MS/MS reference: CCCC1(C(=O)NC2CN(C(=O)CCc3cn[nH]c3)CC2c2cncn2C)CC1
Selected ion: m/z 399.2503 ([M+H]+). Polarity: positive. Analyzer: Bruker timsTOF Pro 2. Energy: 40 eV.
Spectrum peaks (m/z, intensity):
109.076 23 C6H9N2+
111.081 100 C7H11O+
150.103 74 C8H12N3+
272.151 53 C14H18N5O+
277.203 96 C15H25N4O+
399.250 67 C21H31N6O2+
Ion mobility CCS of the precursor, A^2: 200.1
